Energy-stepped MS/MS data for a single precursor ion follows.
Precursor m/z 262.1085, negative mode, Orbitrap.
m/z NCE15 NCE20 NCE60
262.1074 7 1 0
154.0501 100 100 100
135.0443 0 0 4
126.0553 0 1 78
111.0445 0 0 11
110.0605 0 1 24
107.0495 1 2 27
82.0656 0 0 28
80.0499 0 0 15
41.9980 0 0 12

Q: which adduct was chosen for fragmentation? [M-H]-
Top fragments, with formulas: 126.0553 C6H8NO2-, 111.0445 C6H7O2-, 110.0605 C6H8NO-, 107.0495 C7H7O-, 82.0656 C5H8N-, 80.0499 C5H6N-, 41.9980 CNO-
Q: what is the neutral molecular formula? C14H17NO4
Write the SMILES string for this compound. N1(C(=O)OCc2ccccc2)CCCCC1C(=O)O
Compound: (S)-1-N-Cbz-Pipecolinic acid
